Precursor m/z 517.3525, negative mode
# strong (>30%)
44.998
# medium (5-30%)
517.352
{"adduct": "[M+HCOO]-", "neutral_mass": "472.3553", "formula": "C30H48O4", "class": "Lipids and lipid-like molecules > Prenol lipids", "smiles": "CC(CC(O)C1OC1(C)C)C1=C2CC(O)C3C4(C)CCC(=O)C(C)(C)C4CCC3(C)C2(C)CC1", "name": "Alisol B", "main_genus": "Alisma", "instrument": "Orbitrap ID-X", "collision_energy": "stepped or merged NCE 15/20/30/60"}
